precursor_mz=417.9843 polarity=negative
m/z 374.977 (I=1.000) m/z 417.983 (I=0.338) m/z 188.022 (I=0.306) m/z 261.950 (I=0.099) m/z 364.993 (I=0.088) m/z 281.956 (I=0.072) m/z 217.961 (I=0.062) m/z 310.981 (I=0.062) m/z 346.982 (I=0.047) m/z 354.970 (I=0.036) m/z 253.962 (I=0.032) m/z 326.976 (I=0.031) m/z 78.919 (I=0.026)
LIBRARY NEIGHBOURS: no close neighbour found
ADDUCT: [M-H]-
FORMULA: C17H11BrFN3O4
CLASS: Benzenoids > Benzene and substituted derivatives > Halobenzenes
GROUPS: imide; benzene ring; aryl fluoride; aryl bromide
SMILES: O=C1CC2(C(=O)N1)C(=O)N(Cc1ccc(Br)cc1F)C(=O)c1cccn12
NAME: Ranirestat
INSTRUMENT: Orbitrap ID-X
COLLISION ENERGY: 20% (normalized)
